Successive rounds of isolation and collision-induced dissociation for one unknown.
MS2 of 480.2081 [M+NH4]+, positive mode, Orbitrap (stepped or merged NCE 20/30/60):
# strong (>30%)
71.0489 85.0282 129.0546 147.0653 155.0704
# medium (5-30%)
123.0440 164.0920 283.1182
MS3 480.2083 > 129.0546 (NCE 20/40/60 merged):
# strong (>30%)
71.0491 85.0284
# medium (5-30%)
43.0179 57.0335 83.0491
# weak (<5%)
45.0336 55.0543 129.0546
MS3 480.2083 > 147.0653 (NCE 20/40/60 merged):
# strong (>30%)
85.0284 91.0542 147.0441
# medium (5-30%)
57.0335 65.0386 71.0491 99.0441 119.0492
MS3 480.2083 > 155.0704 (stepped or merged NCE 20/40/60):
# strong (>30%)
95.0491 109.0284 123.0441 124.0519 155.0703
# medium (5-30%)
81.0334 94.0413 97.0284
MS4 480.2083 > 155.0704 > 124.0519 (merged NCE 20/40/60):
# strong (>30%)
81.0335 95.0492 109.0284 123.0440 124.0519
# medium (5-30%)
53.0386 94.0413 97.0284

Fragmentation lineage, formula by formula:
C20H34NO12+ -(C14H25NO9)-> C6H9O3+
C20H34NO12+ -(C14H23NO8)-> C6H11O4+
C20H34NO12+ -(C12H23NO9)-> C8H11O3+ -(CH3O)-> C7H8O2+
FORMULA: C20H30O12
CLASS: Organic oxygen compounds > Organooxygen compounds > Carbohydrates and carbohydrate conjugates
SMILES: COc1ccc(OC2OC(COC3OC(C)C(O)C(O)C3O)C(O)C(O)C2O)cc1OC
